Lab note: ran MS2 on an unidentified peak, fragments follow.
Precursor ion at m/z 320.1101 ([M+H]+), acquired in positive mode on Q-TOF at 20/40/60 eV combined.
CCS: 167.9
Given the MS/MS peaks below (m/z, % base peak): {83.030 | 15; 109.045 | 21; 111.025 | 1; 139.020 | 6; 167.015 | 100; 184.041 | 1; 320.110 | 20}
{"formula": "C17H15F2NO3", "groups": "carboxylic acid, amide, benzene ring, aryl fluoride", "name": "3-fluoro-4-{[3-(3-fluorophenyl)propyl]carbamoyl}benzoic acid", "smiles": "O=C(O)c1ccc(C(=O)NCCCc2cccc(F)c2)c(F)c1"}
